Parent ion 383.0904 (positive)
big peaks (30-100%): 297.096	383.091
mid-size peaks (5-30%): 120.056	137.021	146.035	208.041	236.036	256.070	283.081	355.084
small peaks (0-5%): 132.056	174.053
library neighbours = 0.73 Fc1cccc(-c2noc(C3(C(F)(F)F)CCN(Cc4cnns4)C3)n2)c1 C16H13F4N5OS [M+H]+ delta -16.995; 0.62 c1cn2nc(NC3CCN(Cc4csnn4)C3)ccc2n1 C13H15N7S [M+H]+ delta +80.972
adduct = [M+H]+
candidate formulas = C11H25Cl2FN4OS2 (+0.1 ppm), C15H13F3N6OS (+2.0 ppm), C14H15ClF4N4O2 (+3.0 ppm), C11H24ClO10P (+9.3 ppm), C14H13ClF2N8O (-9.9 ppm); 185 CHNOPSFCl formulas within 10 ppm
formula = C15H13F3N6OS
fragments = 297.096 C13H12F3N4O+, 283.081 C12H10F3N4O+, 256.070 C11H9F3N3O+
smiles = FC(F)(F)C1(c2nc(-c3cccnc3)no2)CCN(Cc2cnns2)C1
instrument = Bruker timsTOF Pro 2
collision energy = 20 eV
ccs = 177.5
